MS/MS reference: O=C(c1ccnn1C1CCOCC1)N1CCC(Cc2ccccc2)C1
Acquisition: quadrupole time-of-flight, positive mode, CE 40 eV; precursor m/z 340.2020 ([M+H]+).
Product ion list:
| m/z | rel. int. | ion |
|---|---|---|
| 91.055 | 5 | C7H7+ |
| 95.025 | 100 | C4H3N2O+ |
| 109.040 | 22 | C5H5N2O+ |
| 117.070 | 3 | C9H9+ |
| 124.051 | 5 | C5H6N3O+ |
| 145.102 | 9 | C11H13+ |
| 160.113 | 5 | C11H14N+ |
| 162.128 | 74 | C11H16N+ |
| 174.128 | 8 |  |
| 256.145 | 54 | C15H18N3O+ |
| 268.145 | 5 | C16H18N3O+ |
CCS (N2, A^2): 183.7
